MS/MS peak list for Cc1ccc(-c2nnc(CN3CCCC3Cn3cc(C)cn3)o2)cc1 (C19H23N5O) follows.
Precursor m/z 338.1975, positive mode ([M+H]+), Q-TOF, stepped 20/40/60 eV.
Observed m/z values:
# strong, above 30% of base peak
96.0810 [C6H10N+] / 178.1343 [C10H16N3+]
# medium, 5-30%
84.0809 [C5H10N+] / 256.1448 [C15H18N3O+] / 338.1980 [C19H24N5O+]
# weak, below 5%
81.0575 [C5H7N+] / 94.0653 [C6H8N+] / 139.0869
